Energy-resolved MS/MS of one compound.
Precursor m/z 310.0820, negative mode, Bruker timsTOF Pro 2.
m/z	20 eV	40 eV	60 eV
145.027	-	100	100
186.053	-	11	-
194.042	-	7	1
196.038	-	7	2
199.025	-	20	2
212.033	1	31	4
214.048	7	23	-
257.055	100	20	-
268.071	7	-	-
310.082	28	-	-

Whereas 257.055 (C11H8F3N2O2-) is the most intense fragment under gentle conditions, 145.027 (C7H4F3-) prevails under harsh ones.
{"adduct": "[M-H]-", "formula": "C14H12F3N3O2", "smiles": "N#CCCN1C(=O)CC(c2ccc(C(F)(F)F)cc2)NC1=O"}
